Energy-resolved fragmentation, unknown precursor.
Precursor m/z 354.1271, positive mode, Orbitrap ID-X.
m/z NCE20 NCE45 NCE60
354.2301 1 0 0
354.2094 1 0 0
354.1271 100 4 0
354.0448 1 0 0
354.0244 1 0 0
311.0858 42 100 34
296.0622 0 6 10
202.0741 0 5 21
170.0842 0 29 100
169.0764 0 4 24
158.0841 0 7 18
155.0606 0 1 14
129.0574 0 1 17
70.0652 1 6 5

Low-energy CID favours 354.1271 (C19H20N3O2S+), whereas high-energy CID favours 170.0842 (C11H10N2+).
Question: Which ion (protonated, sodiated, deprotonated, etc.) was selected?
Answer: [M+H]+
Question: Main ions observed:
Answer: 311.0858 C17H15N2O2S+, 296.0622 C16H12N2O2S+, 170.0842 C11H10N2+, 169.0764 C11H9N2+, 158.0841 C10H10N2+, 155.0606 C10H7N2+, 129.0574 C9H7N+
Question: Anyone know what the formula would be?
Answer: C19H19N3O2S
Question: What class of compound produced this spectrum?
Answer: Piperazines
Question: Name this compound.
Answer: Intepirdine
Question: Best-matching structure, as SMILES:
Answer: O=S(=O)(c1ccccc1)c1cnc2c(N3CCNCC3)cccc2c1
